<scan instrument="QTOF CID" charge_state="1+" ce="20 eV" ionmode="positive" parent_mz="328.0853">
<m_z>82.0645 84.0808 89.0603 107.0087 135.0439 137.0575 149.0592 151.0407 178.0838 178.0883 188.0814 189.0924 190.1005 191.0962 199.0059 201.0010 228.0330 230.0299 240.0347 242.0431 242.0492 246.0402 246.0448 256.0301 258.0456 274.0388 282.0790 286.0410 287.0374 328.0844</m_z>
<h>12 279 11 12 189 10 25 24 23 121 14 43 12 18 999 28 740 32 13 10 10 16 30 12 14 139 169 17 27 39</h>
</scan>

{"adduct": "[M+H]+", "fragments": "228.0330 C9H10NO4S+; 199.0059 C8H7O4S+; 84.0808 C5H10N+", "formula": "C14H17NO6S", "smiles": "O=C(O)CN(C1CCC1)S(=O)(=O)c1cccc2c1OCCO2"}
